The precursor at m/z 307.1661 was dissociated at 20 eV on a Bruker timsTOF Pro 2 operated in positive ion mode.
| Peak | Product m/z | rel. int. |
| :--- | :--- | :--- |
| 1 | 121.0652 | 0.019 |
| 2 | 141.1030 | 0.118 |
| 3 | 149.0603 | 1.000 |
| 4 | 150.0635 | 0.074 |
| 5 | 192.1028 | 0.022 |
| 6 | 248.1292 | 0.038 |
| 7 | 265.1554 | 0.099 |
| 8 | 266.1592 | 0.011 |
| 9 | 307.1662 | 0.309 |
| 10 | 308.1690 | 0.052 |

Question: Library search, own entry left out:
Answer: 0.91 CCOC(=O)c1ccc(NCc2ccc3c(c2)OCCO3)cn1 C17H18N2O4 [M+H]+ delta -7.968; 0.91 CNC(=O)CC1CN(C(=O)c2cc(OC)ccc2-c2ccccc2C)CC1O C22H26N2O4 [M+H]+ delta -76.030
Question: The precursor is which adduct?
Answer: [M+H]+
Question: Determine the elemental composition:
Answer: C16H22N2O4
Question: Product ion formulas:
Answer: 265.1554 C14H21N2O3+; 248.1292 C14H18NO3+; 149.0603 C9H9O2+; 141.1030 C7H13N2O+
Question: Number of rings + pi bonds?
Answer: 7
Question: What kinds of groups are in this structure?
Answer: amide, benzene ring, morpholine
Question: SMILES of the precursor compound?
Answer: CCOc1cccc(C(=O)N2CCOC(CNC(C)=O)C2)c1
